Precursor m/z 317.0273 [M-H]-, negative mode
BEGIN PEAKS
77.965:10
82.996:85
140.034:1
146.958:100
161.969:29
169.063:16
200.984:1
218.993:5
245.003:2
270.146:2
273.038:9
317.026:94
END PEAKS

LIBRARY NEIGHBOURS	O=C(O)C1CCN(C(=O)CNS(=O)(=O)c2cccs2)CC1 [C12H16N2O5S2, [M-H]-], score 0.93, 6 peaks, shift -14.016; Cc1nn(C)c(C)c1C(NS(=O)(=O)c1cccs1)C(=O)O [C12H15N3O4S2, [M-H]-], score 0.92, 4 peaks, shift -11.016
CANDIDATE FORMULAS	C11H14N2O5S2 (+0.5 ppm), C16H8F2O5 (+1.9 ppm), C13H8FN4O3P (+8.7 ppm), C9H13F2O8P (+9.3 ppm); 92 CHNOPSFCl formulas within 10 ppm
FORMULA	C11H14N2O5S2
FRAGMENTS	169.063 C7H9N2O3-; 161.969 C4H4NO2S2-; 146.958 C4H3O2S2-; 82.996 C4H3S-; 77.965 NO2S-
SMILES	OC(=O)C1CC(NC(=O)CNS(=O)(=O)c2cccs2)C1
INSTRUMENT	Bruker timsTOF Pro 2
COLLISION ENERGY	stepped 20/40/60 eV
CCS	171.1
